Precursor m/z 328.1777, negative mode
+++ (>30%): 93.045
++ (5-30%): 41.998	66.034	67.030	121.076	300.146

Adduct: [M-H]-
Formula: C17H23N5O2
Fragments: 121.076 C7H9N2-; 93.045 C5H5N2-; 41.998 CNO-
Smiles: O=C(NC1CC(Cn2cccn2)CC1O)c1[nH]ncc1C1CCC1
Instrument: Orbitrap ID-X
Collision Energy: NCE 45
